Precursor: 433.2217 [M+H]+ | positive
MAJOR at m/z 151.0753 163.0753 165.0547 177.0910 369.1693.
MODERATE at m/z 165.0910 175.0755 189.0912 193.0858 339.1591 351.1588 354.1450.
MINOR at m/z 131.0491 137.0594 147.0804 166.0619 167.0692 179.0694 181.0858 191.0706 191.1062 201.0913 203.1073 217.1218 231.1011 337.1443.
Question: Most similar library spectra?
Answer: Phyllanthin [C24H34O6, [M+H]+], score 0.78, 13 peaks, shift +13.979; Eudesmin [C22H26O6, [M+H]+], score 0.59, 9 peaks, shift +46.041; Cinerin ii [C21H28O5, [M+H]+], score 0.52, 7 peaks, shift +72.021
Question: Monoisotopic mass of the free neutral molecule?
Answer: 432.2148
Question: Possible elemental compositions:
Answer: C24H32O7 (-0.9 ppm), C23H27F3N4O (+1.7 ppm), C15H34F2N6O2S2 (-2.0 ppm), C15H31F3N6O3S (+3.2 ppm), C21H33FO8 (-3.5 ppm); 65 CHNOPSFCl formulas within 5 ppm
Question: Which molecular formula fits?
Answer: C24H32O7
Question: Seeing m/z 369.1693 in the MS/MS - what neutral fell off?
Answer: C2H8O2
Question: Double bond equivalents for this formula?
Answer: 9
Question: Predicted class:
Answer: Dibenzylbutane lignans
Question: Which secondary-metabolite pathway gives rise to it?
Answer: Shikimates and Phenylpropanoids / Lignans
Question: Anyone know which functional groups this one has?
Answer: methoxy; benzene ring
Question: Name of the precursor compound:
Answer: Niranthin
Question: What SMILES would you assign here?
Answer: COCC(Cc1ccc(OC)c(OC)c1)C(COC)Cc1cc(OC)c2c(c1)OCO2
Question: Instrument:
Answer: Orbitrap ID-X
Question: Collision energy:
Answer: NCE 20%
